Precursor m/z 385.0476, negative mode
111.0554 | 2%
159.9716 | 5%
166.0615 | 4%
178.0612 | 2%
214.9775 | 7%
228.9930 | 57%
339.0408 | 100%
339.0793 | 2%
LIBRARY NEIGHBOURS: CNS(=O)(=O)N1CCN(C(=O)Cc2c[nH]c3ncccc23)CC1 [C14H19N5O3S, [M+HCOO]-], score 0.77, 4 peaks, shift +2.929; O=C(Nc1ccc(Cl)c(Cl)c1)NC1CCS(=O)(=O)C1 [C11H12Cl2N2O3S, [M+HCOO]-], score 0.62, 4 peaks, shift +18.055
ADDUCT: [M+HCOO]-
FORMULA: C14H14Cl2N4O2
FRAGMENTS: 339.0408 C14H13Cl2N4O2-; 214.9775 C8H5Cl2N2O-; 166.0615 C7H8N3O2-
SMILES: Cc1noc(C2CN(CC(=O)Nc3ccc(Cl)c(Cl)c3)C2)n1
INSTRUMENT: Orbitrap ID-X
COLLISION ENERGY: 20% (normalized)
